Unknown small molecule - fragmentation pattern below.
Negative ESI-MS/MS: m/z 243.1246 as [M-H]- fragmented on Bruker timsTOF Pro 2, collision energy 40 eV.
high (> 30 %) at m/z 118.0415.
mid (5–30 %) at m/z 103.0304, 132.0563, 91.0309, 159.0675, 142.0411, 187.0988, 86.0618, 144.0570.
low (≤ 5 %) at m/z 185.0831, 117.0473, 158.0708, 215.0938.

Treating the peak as [M-H]- leaves a neutral of 243.1246 + 1.0073 = 244.1319 Da.
Only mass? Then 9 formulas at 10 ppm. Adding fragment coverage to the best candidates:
C13H16N4O -2.2 ppm, 100%
C11H21N2O2P -9.0 ppm, 87%
C12H21ClN2O -9.7 ppm, 68%
C11H21N2O2P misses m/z 158.0708; C13H16N4O gets it as C9H8N3-.
Formula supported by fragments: C13H16N4O, -2.2 ppm, RDBE 8.
Reading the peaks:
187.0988 C10H11N4-, loss of C3H4O
159.0675 C8H7N4-, loss of C5H8O
142.0411 C8H4N3-, loss of C5H11NO
132.0563 C7H6N3-, loss of C6H9NO
118.0415 C6H4N3-, loss of C7H11NO
103.0304 C6H3N2-, loss of C7H12N2O
91.0309 C5H3N2-, loss of C8H12N2O
Final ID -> CCC(=O)N1CCC(Nc2ccc(C#N)nc2)C1 | C13H16N4O
Stereochemistry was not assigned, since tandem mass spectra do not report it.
